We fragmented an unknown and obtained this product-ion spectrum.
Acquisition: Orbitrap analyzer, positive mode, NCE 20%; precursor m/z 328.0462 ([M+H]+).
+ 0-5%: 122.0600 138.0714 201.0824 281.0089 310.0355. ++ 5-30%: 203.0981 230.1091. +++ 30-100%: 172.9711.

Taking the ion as [M+H]+, the neutral mass is 328.0462 - 1.0073 = 327.0389 Da.
Elemental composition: C13H15BrFN3O, +2.1 ppm, RDBE 7.
Proposed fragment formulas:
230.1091 C13H13FN3+, loss of BrH3O
172.9711 C5H6BrN2+, loss of C8H10FNO
138.0714 C8H9FN+, loss of C5H7BrN2O
Likely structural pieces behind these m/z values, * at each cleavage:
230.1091 *c1cnn(C)c1CNCC(*)c1ccccc1F
172.9711 *Cc1c(Br)cnn1C
138.0714 *NCC(*)c1ccccc1F
Solution: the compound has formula C13H15BrFN3O and SMILES Cn1ncc(Br)c1CNCC(O)c1ccccc1F.
